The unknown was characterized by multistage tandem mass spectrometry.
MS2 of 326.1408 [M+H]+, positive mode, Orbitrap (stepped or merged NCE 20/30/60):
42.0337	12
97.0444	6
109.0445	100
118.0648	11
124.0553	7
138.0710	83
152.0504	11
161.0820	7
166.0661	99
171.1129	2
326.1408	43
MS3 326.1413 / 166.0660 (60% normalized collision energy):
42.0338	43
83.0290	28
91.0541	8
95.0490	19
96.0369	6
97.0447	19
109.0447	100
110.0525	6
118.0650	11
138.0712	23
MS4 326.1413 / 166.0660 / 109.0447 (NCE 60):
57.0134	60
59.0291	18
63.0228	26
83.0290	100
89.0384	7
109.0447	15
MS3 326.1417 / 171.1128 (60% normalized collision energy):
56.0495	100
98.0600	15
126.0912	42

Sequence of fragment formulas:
C17H17FN5O+, minus C8H8N4 gives C9H9FNO+, minus C2H3NO gives C7H6F+
Question: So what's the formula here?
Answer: C17H16FN5O
Question: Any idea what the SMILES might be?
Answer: Cc1ccc(-c2nnn(CC(=O)N(C)c3ccc(F)cc3)n2)cc1
